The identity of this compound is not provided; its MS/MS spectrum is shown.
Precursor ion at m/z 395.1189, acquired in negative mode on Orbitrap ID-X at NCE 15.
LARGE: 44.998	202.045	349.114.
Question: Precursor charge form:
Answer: [M+HCOO]-
Question: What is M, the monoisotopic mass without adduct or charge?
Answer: 350.1201
Question: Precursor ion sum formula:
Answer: C20H19N4O3S-
Question: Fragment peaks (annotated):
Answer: 349.114 C19H17N4OS-; 202.045 C10H8N3S-
Question: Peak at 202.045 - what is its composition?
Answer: C10H8N3S-
Question: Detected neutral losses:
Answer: CH2O2 (formic acid from the adduct) to 349.114
Question: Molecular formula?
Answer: C19H18N4OS
Question: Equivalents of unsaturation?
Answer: 13
Question: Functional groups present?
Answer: amide, thioether, benzene ring, pyridine
Question: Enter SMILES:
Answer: Cc1ccc(CNC(=O)CSc2ccc(-c3ccncc3)nn2)cc1
